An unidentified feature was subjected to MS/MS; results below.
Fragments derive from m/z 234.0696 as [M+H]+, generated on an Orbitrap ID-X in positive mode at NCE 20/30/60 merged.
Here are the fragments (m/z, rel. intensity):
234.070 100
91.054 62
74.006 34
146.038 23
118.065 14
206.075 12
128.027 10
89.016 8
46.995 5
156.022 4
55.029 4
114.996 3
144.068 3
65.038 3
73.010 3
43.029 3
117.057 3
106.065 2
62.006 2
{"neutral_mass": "233.0623", "neutral_losses": "CO (carbon monoxide) to 206.075; C6H6 (benzene) to 156.022", "formula": "C11H11N3OS", "smiles": "CSc1nc(=O)c(Cc2ccccc2)n[nH]1", "name": "6-Benzyl-3-(methylsulfanyl)-1,2,4-triazin-5(2H)-one"}
